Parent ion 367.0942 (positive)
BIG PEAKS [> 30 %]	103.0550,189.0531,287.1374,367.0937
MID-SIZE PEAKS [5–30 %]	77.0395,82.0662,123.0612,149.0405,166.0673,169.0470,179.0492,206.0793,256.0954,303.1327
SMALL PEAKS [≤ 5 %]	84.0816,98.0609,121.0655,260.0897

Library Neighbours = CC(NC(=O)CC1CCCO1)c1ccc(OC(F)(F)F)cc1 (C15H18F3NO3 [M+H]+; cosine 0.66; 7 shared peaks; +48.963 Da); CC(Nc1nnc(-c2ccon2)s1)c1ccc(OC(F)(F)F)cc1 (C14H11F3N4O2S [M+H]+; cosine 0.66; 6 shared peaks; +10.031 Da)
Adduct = [M+H]+
Neutral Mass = 366.0861
Formula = C14H17F3N2O4S
Fragments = 303.1327 C14H18F3N2O2+, 287.1374 C14H18F3N2O+, 256.0954 C13H13F3NO+, 189.0531 C9H8F3O+, 82.0662 C5H8N+
Neutral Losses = O2S (sulfur dioxide) to 303.1327
Smiles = FC(F)(F)Oc1ccccc1CCNC(=O)C1CCN(C)S1(=O)=O
Instrument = Bruker timsTOF Pro 2
Collision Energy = stepped 20/40/60 eV
Ccs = 173.8
